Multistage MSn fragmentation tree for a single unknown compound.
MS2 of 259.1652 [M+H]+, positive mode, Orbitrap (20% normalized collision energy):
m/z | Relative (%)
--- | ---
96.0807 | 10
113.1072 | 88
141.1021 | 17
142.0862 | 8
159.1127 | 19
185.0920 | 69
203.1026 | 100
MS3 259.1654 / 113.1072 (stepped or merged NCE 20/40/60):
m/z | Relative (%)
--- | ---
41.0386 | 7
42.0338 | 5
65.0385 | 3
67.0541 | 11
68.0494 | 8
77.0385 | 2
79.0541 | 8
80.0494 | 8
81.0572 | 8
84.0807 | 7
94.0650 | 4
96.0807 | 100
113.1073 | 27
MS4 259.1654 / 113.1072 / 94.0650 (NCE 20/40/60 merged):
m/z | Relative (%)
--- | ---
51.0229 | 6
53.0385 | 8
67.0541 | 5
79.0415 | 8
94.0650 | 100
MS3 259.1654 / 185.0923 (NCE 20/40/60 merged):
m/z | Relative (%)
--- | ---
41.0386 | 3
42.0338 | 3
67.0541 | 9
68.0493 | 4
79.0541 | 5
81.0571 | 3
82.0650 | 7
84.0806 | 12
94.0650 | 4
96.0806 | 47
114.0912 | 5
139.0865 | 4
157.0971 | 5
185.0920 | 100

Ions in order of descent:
C12H23N2O4+, minus C6H10O4 gives C6H13N2+, minus H5N gives C6H8N+
C12H23N2O4+, minus C4H10O gives C8H13N2O3+
Formula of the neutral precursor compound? C12H22N2O4
Q: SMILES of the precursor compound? O=C(O)C(N)C1CCN(C(=O)OC(C)(C)C)CC1
